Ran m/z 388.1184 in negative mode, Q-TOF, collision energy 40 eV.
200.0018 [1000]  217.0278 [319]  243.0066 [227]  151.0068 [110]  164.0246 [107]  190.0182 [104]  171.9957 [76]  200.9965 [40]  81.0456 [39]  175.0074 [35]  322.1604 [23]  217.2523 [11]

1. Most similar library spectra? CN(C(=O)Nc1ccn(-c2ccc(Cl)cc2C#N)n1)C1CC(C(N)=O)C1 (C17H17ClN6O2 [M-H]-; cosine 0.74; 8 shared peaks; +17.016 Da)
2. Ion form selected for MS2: [M-H]-
3. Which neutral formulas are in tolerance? C18H20ClN5O3 (+0.5 ppm), C16H24NO8P (+4.4 ppm), C19H18ClF2N5 (+9.8 ppm); 120 CHNOPSFCl formulas within 10 ppm
4. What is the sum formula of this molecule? C18H20ClN5O3
5. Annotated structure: CCOCC1CN(C(=O)Nc2ccn(-c3ccc(Cl)cc3C#N)n2)CCO1
